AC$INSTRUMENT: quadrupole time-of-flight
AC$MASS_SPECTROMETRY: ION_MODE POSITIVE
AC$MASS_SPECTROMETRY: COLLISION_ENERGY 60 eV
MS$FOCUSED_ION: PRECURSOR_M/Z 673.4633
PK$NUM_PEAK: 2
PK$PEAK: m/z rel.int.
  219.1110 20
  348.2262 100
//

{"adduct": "[2M+Na]+", "formula": "C17H31N3O3", "smiles": "C1CCC(CC(=O)NCCNC(=O)N2CC(C)OC(CC)C2)C1"}
